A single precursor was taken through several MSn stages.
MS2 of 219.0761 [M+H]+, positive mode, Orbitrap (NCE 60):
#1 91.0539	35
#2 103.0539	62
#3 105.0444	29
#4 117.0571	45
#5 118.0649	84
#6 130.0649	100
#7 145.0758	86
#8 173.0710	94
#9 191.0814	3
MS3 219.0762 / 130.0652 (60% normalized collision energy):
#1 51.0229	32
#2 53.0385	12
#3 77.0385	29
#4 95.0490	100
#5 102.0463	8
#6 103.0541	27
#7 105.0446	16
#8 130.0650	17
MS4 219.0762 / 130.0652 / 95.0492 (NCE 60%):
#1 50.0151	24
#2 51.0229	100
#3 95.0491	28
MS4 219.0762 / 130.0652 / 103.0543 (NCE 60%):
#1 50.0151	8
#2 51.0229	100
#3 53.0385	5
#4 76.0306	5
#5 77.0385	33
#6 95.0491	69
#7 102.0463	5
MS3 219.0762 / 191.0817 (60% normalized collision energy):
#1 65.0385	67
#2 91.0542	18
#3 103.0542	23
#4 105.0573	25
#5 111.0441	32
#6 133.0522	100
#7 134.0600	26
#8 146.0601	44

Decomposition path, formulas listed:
C11H11N2O3+, minus CO gives C10H11N2O2+
Composition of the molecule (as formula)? C11H10N2O3. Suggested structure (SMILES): Cc1c[nH]c(=O)n1-c1cccc(C(=O)O)c1.
